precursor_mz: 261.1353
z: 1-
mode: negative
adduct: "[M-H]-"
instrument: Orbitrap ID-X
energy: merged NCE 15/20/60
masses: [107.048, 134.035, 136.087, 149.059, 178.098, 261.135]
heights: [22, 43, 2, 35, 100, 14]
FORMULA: C13H18N4O2
FRAGMENTS: 178.098 C9H12N3O-; 149.059 C7H7N3O-; 134.035 C6H4N3O-; 107.048 C5H5N3-
GROUPS: amide; urea; pyridine
SMILES: CCN(C(C)=O)c1ccc(NC(=O)NC2CC2)cn1
